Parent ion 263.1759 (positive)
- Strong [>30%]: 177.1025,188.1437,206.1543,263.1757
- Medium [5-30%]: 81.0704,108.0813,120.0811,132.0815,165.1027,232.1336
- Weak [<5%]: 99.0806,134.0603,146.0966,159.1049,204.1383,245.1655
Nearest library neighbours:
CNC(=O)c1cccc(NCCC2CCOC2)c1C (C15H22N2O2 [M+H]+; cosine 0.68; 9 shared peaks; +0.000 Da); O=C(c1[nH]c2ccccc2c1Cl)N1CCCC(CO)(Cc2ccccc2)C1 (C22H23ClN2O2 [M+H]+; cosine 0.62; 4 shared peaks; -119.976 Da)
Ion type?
[M+H]+
Formulas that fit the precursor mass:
C15H22N2O2 (+1.9 ppm), C12H23FN2O3 (-2.5 ppm), C13H27O3P (-4.4 ppm), C10H23ClN6 (+5.2 ppm); 7 CHNOPSFCl formulas within 10 ppm
Proposed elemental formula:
C15H22N2O2
Annotate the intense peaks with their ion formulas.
232.1336 C14H18NO2+; 206.1543 C13H20NO+; 188.1437 C13H18N+; 177.1025 C10H13N2O+; 120.0811 C8H10N+
Predicted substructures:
amide; aniline nitrogen; benzene ring
Elucidated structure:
C(Nc1cccc(C(=O)NC)c1C)C1CCCOC1
MS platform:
Bruker timsTOF Pro 2
Collision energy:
20 eV
Collision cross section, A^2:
166.3
